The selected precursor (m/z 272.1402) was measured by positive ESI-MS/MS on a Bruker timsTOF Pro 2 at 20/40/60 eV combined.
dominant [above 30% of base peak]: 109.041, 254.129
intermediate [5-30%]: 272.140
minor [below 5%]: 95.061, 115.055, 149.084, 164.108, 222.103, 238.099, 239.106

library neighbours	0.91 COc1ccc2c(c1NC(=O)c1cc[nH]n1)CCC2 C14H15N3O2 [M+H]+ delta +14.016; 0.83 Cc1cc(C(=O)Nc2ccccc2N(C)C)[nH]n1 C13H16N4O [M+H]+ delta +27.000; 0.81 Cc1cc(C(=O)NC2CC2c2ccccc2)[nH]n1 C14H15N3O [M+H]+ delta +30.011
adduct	[M+H]+
formula	C15H17N3O2
precursor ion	C15H18N3O2+
neutral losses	H2O (water) to 254.129
smiles	COc1ccc2c(c1NC(=O)c1cc(C)n[nH]1)CCC2
